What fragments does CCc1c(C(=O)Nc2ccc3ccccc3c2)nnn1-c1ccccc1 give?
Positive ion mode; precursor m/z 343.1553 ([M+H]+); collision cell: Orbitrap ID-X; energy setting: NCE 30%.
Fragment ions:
**Large (above 30% of base peak)** 132.080 / 144.080 [C10H10N+]
**Medium (5-30%)** 172.076 [C11H10NO+] / 198.091 / 146.096 / 258.115
**Small (below 5%)** 118.065 / 315.149 / 222.091 / 286.110 / 142.065 [C10H8N+] / 157.052 / 247.086 / 143.073 [C10H9N+] / 194.096
